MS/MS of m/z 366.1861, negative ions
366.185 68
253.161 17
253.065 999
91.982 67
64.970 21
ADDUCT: [M-H]-
NEUTRAL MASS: 367.1930
FORMULA: C18H29N3O3S
PRECURSOR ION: C18H28N3O3S-
SMILES: Cc1cc(C)c(NC(=O)CNS(=O)(=O)N(C)C2CCCCC2)c(C)c1
INSTRUMENT: Bruker timsTOF Pro 2
COLLISION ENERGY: 20 eV
CCS: 196.0
